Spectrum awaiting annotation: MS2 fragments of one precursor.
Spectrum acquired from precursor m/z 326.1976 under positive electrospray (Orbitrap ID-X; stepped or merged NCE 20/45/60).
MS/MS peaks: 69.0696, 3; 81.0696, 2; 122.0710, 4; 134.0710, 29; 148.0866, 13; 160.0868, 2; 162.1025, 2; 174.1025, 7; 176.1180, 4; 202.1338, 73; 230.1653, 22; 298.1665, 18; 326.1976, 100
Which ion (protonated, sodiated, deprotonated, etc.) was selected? [M+H]+. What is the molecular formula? C18H23N5O. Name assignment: 4-cyclobutyl-6-{4-[(pyrazin-2-yloxy)methyl]piperidin-1-yl}pyrimidine. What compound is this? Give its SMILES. c1cnc(OCC2CCN(c3cc(C4CCC4)ncn3)CC2)cn1.
